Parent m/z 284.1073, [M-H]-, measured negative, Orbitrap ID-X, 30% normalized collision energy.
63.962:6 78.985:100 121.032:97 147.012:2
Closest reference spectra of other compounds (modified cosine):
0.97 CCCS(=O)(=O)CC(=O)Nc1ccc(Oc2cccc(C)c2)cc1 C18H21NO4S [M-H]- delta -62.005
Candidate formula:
C12H19N3O3S
Composition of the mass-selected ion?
C12H18N3O3S-
Interpreted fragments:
121.032 C4H9O2S-, 78.985 CH3O2S-, 63.962 O2S-
Key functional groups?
amide, sulfone, pyrazole
Best-matching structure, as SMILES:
CC(C)S(=O)(=O)CC(=O)Nc1c2c(nn1C)CCC2
